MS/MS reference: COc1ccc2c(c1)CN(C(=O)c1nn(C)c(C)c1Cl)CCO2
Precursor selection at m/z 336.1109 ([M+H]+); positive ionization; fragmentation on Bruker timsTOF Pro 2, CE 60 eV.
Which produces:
strong (>30%): 156.0328 [C6H7ClN3+] 157.0165 [C6H6ClN2O+]
medium (5-30%): 87.9951 120.0565 [C6H6N3+] 121.0634 [C8H9O+]
weak (<5%): 93.0452 [C5H5N2+] 115.0059 [C4H4ClN2+]
CCS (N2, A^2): 247.2
